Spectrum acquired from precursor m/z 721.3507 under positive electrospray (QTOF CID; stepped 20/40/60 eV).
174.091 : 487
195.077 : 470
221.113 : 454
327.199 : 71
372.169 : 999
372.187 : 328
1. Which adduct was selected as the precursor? [2M+Na]+
2. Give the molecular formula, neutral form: C21H23N3O2
3. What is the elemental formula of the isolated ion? C42H46N6NaO4+
4. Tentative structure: O=C(NC1CCCc2ccccc21)c1cccc(C(=O)N2CCCC2)n1
5. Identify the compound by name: 6-(pyrrolidine-1-carbonyl)-N-(1,2,3,4-tetrahydronaphthalen-1-yl)pyridine-2-carboxamide
